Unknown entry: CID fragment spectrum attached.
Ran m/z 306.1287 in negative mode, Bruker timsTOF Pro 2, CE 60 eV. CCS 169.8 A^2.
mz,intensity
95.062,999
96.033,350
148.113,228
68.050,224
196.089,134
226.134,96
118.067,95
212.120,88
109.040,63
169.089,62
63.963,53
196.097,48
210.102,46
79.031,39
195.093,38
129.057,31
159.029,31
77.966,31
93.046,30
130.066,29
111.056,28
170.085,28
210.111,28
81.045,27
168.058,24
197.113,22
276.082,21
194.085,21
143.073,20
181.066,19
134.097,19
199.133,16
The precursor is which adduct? [M-H]-. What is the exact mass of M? 307.1354. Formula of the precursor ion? C15H20N3O2S-. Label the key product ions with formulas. 148.113 C10H14N-; 118.067 C8H8N-; 95.062 C5H7N2-; 79.031 C4H3N2-; 63.963 O2S-. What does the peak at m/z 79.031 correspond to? C4H3N2-. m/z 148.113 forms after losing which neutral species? C5H6N2O2S. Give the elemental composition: C15H21N3O2S. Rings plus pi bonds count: 7. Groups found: aniline nitrogen; sulfonamide; benzene ring; pyrazole. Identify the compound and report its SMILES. CCc1ccc(CC)c(NS(=O)(=O)c2c(C)cnn2C)c1.
